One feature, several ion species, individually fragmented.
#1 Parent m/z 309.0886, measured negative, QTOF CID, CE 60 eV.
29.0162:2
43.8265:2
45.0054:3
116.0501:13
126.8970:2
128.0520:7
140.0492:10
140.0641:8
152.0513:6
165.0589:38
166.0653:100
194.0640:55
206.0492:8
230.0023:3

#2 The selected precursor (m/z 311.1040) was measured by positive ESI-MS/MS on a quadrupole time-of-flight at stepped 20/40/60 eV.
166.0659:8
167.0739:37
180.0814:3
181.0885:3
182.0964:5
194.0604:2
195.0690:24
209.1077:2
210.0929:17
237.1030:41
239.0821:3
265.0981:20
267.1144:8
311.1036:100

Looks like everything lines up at 310.0959 from 309.0886 as [M-H]-, 310.0967 from 311.1040 as [M+H]+ neutral.
FORMULA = C17H14N2O4
FRAGMENTS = from the [M-H]- precursor, 206.0492 C13H6N2O-; 194.0640 C13H8NO-; 166.0653 C12H8N-; 165.0589 C12H7N-; 128.0520 C9H6N-
NAME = (2R)-2-{[2-(furan-2-yl)quinolin-4-yl]formamido}propanoic acid
SMILES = CC(NC(=O)c1cc(-c2ccco2)nc2ccccc12)C(=O)O
